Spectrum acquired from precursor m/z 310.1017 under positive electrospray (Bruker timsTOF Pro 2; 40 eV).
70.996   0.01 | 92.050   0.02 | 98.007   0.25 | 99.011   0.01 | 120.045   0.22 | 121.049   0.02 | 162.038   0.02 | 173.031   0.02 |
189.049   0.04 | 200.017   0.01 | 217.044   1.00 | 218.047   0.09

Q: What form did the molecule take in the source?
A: [M+H]+
Q: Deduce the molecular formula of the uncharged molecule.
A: C17H15N3OS
Q: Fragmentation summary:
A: 217.044 C11H9N2OS+; 189.049 C10H9N2S+; 120.045 C7H6NO+; 98.007 C4H4NS+
Q: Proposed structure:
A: O=C(Nc1ccccc1)c1ccc(NCc2cscn2)cc1
